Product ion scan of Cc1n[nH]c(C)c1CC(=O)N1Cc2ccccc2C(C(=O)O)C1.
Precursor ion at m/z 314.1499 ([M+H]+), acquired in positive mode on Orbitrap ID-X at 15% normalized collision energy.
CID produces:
(109.0760, 81)  (132.0808, 48)  (137.0710, 22)  (178.0863, 162)  (268.1445, 88)  (314.1498, 999)
